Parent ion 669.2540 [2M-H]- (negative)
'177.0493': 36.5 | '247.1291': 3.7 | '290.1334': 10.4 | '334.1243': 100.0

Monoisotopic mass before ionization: 335.1304
What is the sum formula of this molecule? C16H21N3O3S
Q: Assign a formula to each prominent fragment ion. 290.1334 C15H20N3OS-; 177.0493 C9H9N2S-
Write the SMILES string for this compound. CCCC(C)(NC(=O)c1sc2nc(C)nc(C)c2c1C)C(=O)O
What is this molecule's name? 2-methyl-2-({2,4,5-trimethylthieno[2,3-d]pyrimidin-6-yl}formamido)pentanoic acid
MS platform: Bruker timsTOF Pro 2
Energy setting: stepped 20/40/60 eV
Collision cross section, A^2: 252.4
